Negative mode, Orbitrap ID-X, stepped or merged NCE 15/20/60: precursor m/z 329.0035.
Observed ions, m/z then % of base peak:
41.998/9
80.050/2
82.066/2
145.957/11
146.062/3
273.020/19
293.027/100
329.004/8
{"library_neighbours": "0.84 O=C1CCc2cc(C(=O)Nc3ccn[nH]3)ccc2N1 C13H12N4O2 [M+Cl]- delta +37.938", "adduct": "[M+Cl]-", "neutral_mass": "294.0338", "formula": "C11H13Cl2FN2O2", "diagnostic_ions": "41.998 = cyanate", "groups": "amide, alcohol, pyridine, aryl chloride", "smiles": "CC(C)(O)C(F)CNC(=O)c1cnc(Cl)cc1Cl", "name": "(R)-4,6-DICHLORO-N-(2-FLUORO-3-HYDROXY-3-METHYLBUTYL)NICOTINAMIDE"}
